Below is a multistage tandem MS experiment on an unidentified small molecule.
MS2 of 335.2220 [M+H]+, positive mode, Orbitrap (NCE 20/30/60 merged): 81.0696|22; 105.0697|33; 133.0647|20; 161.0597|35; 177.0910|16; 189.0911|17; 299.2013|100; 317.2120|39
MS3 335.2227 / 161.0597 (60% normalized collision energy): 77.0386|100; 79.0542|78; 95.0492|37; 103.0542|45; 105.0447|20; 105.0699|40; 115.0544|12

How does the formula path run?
C20H31O4+, minus C10H22O2 gives C10H9O2+
1. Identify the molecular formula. C20H30O4
2. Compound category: Naphthofurans
3. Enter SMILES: CC1C2=CC(=O)OC2(O)CC2C1CCC1C(C)(C)CCC(O)C21C
